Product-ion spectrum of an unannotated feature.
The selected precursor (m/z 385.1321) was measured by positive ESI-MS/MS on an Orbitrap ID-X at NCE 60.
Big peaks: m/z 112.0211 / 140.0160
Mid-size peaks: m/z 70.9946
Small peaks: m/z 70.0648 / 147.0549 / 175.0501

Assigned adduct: [M+H]+. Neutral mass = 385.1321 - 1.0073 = 384.1248 Da.
5 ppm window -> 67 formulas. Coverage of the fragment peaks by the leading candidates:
C14H21ClN8OS +0.2 ppm, 100%
C13H21N8O2PS +0.6 ppm, 100%
C19H20N4O3S -2.1 ppm, 100%
Candidate C19H20N4O3S preferred (-2.1 ppm, RDBE 12); candidates such as C14H21ClN8OS achieve the same coverage only with more heteroatom kinds.
The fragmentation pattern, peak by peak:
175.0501 C9H7N2O2+, loss of C10H14N2OS
147.0549 C8H7N2O+, loss of C11H14N2O2S
140.0160 C6H6NOS+, loss of C13H15N3O2
112.0211 C5H6NS+, loss of C14H15N3O3
70.0648 C4H8N+, loss of C15H13N3O3S; pyrrolinium (proline/pyrrolidine immonium)
Compound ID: 5-[1-(2,4-DIMETHYL-1,3-THIAZOLE-5-CARBONYL)PYRROLIDIN-2-YL]-3-(4-METHOXYPHENYL)-1,2,4-OXADIAZOLE; molecular formula C19H20N4O3S; SMILES COc1ccc(-c2noc(C3CCCN3C(=O)c3sc(C)nc3C)n2)cc1
Isomers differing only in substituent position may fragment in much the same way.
